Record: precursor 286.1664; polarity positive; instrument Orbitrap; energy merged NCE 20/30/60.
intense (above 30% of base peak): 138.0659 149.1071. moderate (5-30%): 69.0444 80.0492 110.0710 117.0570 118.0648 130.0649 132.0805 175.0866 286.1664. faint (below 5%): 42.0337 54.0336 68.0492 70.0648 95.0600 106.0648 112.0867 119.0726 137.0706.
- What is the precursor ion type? [M+H]+
- Precursor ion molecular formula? C15H20N5O+
- Diagnostic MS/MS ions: 70.0648 = pyrrolinium (proline/pyrrolidine immonium)
- Formula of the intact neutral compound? C15H19N5O
- Notes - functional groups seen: urea, pyridine, pyrrolidine, pyrazole
- Compound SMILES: Cc1cc(NC(=O)N2CCCC2c2cccnc2)n(C)n1
